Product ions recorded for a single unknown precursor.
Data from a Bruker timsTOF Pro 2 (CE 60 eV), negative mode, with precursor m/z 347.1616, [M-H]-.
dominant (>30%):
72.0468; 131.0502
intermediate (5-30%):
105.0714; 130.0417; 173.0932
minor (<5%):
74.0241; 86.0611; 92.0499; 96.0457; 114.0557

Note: [M-H]- assumed; M = 347.1616 + 1.0073 = 348.1689 Da.
Formula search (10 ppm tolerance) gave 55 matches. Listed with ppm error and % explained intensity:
C18H24N2O5 +1.0 ppm, 100%
C11H21FN8O4 +5.4 ppm, 100%
C16H21FN6O2 -6.1 ppm, 100%
Rather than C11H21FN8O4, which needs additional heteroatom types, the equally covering C18H24N2O5 is selected (+1.0 ppm, RDBE 8).
What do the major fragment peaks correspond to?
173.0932 C7H13N2O3-, loss of C11H10O2
131.0502 C9H7O-, loss of C9H16N2O4
130.0417 C9H6O-, loss of C9H17N2O4
105.0714 C8H9-, loss of C10H14N2O5
72.0468 C3H6NO-, loss of C15H17NO4
Substructures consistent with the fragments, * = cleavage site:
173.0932 *N1CCOC(CN(*)CC(=O)O)C1
131.0502 *C(=O)Cc1ccccc1C
105.0714 *Cc1ccccc1C
So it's CC(=O)N(CC(=O)O)CC1CN(C(=O)Cc2ccccc2C)CCO1, which fits C18H24N2O5.
